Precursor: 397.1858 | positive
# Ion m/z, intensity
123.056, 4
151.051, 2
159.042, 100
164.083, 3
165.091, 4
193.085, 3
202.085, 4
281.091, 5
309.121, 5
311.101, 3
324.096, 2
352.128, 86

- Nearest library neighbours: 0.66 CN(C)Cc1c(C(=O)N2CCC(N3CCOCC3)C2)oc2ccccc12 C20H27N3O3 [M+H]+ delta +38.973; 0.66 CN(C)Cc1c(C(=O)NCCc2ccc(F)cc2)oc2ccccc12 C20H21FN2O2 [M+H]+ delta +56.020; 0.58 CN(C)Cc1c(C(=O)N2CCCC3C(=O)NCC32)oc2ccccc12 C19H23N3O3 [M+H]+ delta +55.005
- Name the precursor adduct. [M+H]+
- Possible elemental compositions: C19H23F3N4O2 (+3.1 ppm), C14H30ClN6O3P (-5.1 ppm), C22H22F2N4O (+5.9 ppm), C18H27F3O6 (+6.4 ppm), C16H29F5O3S (+7.0 ppm); 104 CHNOPSFCl formulas within 10 ppm
- Identify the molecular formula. C19H23F3N4O2
- Give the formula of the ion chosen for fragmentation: C19H24F3N4O2+
- What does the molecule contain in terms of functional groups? amide; tertiary amine; benzene ring; trifluoromethyl
- Tentative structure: Cc1nc(C(=O)N(CCN(C)C)Cc2cccc(C(F)(F)F)c2)c(=O)[nH]c1C
- Instrument: Bruker timsTOF Pro 2
- CE: 40 eV
- CCS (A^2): 186.5
